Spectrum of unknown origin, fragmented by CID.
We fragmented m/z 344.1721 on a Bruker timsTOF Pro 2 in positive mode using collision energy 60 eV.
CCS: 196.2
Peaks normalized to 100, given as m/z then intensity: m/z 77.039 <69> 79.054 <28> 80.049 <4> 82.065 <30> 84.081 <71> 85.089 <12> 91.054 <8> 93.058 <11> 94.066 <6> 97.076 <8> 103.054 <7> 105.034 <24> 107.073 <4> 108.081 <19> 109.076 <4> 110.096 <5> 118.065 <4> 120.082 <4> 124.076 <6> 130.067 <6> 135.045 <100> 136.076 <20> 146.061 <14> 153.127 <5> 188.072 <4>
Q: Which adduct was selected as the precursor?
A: [M+H]+
Q: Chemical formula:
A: C17H21N5O3
Q: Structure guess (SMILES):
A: Cc1c(C(=O)NCc2cccc3c2OCO3)nnn1C1CCNCC1
